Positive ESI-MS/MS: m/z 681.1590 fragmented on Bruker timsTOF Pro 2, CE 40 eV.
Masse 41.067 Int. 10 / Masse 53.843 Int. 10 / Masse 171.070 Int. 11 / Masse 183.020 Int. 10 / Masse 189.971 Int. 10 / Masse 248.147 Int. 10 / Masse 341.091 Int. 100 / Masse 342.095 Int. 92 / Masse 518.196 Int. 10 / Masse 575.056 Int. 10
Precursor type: [2M+H]+
Proposed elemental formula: C14H17ClN4O2S
functional_groups: sulfonamide, benzene ring, pyrrolidine, aryl chloride
Structure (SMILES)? Cc1ccc(S(=O)(=O)N2CCCC2c2nncn2C)cc1Cl
